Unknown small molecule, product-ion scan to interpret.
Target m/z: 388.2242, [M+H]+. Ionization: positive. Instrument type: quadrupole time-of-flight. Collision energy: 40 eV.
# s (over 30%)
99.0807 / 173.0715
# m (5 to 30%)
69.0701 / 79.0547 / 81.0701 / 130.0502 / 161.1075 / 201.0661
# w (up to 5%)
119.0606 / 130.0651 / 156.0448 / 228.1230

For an [M+H]+ ion, the uncharged species has mass 388.2242 - 1.0073 = 387.2169 Da.
Q: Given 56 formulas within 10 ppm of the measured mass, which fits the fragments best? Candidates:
C19H34NO5P -1.4 ppm, 98%
C20H34ClNO4 -1.8 ppm, 98%
C21H29N3O4 +2.9 ppm, 100%
Formula C21H29N3O4 matches the most product ion signal (+2.9 ppm, 9 rings plus double bonds).
Key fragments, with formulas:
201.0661 C11H9N2O2+, loss of C10H21NO2
173.0715 C10H9N2O+, loss of C11H21NO3
161.1075 C10H13N2+, loss of C11H17NO4
156.0448 C10H6NO+, loss of C11H24N2O3
99.0807 C6H11O+, loss of C15H19N3O3
81.0701 C6H9+, loss of C15H21N3O4
79.0547 C6H7+, loss of C15H23N3O4
69.0701 C5H9+, loss of C16H21N3O4
Annotated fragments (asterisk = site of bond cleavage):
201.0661 *C(=O)CCc1nc(-c2ccc(*)cc2)no1
99.0807 *CC1CCOCC1
79.0547 *c1ccc(*)cc1
The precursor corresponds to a C21H29N3O4 species with structure CON(CC1CCOCC1)C(=O)CCc1nc(-c2ccc(C(C)C)cc2)no1.
